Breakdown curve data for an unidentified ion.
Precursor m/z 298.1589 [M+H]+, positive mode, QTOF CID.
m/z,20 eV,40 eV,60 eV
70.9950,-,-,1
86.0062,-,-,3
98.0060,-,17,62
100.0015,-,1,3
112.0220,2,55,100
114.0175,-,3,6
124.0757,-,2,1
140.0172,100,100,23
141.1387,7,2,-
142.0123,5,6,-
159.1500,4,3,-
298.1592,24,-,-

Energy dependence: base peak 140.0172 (C6H6NOS+) at low CE -> 112.0220 (C5H6NS+) at high CE.
Q: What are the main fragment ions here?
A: 140.0172 C6H6NOS+, 112.0220 C5H6NS+, 98.0060 C4H4NS+
Q: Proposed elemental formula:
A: C14H23N3O2S
Q: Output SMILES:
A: CCC(O)CN1CCN(C(=O)CCc2nccs2)CC1
